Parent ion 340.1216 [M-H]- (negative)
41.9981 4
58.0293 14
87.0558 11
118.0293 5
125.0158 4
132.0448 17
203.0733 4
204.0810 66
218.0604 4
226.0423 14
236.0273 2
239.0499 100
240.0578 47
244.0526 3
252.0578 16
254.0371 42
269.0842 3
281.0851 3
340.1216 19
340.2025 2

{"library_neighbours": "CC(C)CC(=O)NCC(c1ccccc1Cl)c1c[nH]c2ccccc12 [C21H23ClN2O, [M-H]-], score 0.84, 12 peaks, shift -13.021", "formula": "C19H20ClN3O", "rdbe": "11", "smiles": "NC(=O)CCNCC(c1ccccc1Cl)c1c[nH]c2ccccc12", "instrument": "Orbitrap ID-X", "collision_energy": "NCE 30%"}
